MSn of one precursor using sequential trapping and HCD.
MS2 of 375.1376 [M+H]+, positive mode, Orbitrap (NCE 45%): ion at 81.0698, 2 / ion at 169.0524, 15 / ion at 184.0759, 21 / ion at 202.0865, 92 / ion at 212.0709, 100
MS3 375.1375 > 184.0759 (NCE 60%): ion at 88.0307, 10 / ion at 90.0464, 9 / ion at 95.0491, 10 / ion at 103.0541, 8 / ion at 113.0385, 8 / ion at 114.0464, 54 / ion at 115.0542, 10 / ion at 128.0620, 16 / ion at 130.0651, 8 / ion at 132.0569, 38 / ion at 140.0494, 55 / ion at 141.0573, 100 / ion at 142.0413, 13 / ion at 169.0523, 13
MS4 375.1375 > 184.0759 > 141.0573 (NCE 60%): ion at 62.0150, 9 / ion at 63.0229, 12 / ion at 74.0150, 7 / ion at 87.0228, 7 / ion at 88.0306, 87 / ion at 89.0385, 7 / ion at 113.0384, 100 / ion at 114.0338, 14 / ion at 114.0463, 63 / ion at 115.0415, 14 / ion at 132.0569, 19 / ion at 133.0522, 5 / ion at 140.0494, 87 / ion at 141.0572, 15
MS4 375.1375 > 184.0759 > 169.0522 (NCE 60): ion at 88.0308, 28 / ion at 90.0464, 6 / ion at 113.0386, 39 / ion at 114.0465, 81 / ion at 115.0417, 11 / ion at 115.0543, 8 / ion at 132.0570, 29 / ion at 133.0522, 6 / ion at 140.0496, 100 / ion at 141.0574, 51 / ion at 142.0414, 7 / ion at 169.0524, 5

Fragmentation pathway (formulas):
C19H23N2O4S+ -(C7H13NO3S)-> C12H10NO+ -(C2H3O)-> C10H7N+
C19H23N2O4S+ -(C7H13NO3S)-> C12H10NO+ -(CH3)-> C11H7NO+
formula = C19H22N2O4S
smiles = COc1ccc(-c2cncc(C(=O)NCC3CCS(=O)(=O)CC3)c2)cc1
